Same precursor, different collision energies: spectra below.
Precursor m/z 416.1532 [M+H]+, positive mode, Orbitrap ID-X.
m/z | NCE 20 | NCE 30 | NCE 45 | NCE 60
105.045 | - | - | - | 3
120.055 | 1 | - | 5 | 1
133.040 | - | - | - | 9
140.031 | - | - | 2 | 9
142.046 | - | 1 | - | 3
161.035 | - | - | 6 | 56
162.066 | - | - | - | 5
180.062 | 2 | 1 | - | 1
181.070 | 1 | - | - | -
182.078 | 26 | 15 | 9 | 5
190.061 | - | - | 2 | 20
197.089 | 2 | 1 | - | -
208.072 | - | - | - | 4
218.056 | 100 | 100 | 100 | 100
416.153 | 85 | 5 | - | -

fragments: 218.056 C10H8N3O3+; 190.061 C9H8N3O2+; 182.078 C10H10F2N+; 161.035 C8H5N2O2+
formula: C20H19F2N5O3
smiles: Cn1c(=O)c2cc(C(=O)NC3CCN(c4ccc(F)cc4F)C3)cnc2n(C)c1=O
